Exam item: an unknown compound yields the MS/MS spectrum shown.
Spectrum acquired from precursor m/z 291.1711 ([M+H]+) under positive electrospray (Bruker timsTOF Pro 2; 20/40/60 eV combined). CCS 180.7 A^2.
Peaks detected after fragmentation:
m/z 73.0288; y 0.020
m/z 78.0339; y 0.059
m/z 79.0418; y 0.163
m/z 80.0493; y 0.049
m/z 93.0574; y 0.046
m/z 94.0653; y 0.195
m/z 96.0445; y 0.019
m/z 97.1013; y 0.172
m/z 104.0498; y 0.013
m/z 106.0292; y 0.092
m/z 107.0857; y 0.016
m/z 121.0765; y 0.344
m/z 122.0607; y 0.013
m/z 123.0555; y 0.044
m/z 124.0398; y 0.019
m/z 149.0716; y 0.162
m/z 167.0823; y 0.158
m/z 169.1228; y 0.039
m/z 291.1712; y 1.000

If [M+H]+ is correct, the neutral compound is 291.1711 - 1.0073 = 290.1638 Da.
Even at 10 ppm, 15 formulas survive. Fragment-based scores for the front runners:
C16H22N2O3 +2.7 ppm, 97%
C10H23N6O2P +6.2 ppm, 80%
C9H19FN8O2 +8.0 ppm, 81%
Result: C16H22N2O3 explains the most MS/MS signal at +2.7 ppm, RDBE 7.
Candidate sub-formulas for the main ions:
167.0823 C8H11N2O2+, loss of C8H12O
149.0716 C8H9N2O+, loss of C8H14O2
121.0765 C7H9N2+, loss of C9H14O3
106.0292 C6H4NO+, loss of C10H19NO2
97.1013 C7H13+, loss of C9H10N2O3
94.0653 C6H8N+, loss of C10H15NO3
79.0418 C5H5N+, loss of C11H18NO3
On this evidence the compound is 2-[(pyridin-4-yl)formamido]ethyl 3-methylcyclohexane-1-carboxylate (C16H22N2O3), SMILES CC1CCCC(C(=O)OCCNC(=O)c2ccncc2)C1.
